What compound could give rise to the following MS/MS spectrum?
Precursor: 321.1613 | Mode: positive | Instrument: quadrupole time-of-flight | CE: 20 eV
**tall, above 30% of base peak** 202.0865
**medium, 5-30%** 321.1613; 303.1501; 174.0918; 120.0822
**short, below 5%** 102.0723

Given [M+H]+, one obtains M = 321.1613 - 1.0073 = 320.1540 Da.
Of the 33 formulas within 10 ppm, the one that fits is C17H21FN2O3 (+1.3 ppm, RDBE 8).
Interpreting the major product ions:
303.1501 C17H20FN2O2+, loss of water (H2O)
202.0865 C12H12NO2+, loss of C5H10FNO
174.0918 C11H12NO+, loss of C6H10FNO2
120.0822 C5H11FNO+, loss of C12H11NO2
Substructures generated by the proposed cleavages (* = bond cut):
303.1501 *CC1CC(F)CN1C(=O)CCC1Cc2ccccc2NC1=O
202.0865 *C(=O)CCC1Cc2ccccc2NC1=O
174.0918 *CCC1Cc2ccccc2NC1=O
120.0822 *N1CC(F)CC1CO
Spectrum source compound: C1(=O)Nc2ccccc2CC1CCC(=O)N1CC(F)CC1CO, C17H21FN2O3.
